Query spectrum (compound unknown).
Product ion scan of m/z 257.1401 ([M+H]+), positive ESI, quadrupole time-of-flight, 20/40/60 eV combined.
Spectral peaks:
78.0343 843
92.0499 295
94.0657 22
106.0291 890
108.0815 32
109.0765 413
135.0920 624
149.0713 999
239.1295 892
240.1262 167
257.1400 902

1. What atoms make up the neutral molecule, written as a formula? C14H16N4O
2. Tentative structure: Cc1ccnc(NCCNC(=O)c2cccnc2)c1
